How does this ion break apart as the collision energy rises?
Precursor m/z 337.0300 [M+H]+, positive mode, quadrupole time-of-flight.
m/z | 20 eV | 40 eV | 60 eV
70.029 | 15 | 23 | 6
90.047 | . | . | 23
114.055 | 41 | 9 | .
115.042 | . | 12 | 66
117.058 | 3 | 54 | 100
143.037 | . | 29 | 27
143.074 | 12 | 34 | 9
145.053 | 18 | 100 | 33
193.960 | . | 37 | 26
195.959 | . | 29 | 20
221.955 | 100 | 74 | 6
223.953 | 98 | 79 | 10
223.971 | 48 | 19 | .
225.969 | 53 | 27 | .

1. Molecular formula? C13H13BrN4O2
2. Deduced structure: C(=O)(c1cn(-c2ccccc2Br)nn1)N1CCOCC1
